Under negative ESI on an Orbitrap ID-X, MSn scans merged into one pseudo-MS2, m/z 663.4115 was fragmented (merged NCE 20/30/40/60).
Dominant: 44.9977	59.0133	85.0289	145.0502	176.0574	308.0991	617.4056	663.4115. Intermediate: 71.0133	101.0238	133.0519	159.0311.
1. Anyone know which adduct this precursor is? [M+HCOO]-
2. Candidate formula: C36H58O8
3. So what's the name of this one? Prosapogenin D
4. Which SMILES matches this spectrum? CC1OC(OC2CCC3(C)C(CCC4(C)C3C=CC3=C5CC(C)(C)CCC5(CO)C(O)CC34C)C2(C)CO)C(O)C(O)C1O
